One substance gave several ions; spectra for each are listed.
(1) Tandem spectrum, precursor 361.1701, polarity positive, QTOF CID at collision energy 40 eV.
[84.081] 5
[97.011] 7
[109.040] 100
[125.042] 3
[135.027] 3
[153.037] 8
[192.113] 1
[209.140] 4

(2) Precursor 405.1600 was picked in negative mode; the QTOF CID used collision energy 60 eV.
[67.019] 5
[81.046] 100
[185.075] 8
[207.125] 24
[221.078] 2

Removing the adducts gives 360.1628 from 361.1701 as [M+H]+; 360.1618 from 405.1600 as [M+HCOO]-.
{"formula": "C18H24N4O2S", "fragments": "from the [M+HCOO]- precursor, 207.125 C10H15N4O-; 81.046 C4H5N2-; 67.019 C4H3O-", "smiles": "Cn1cc(C(=O)NC2CCN(C(=O)CCCc3cccs3)CC2)cn1"}
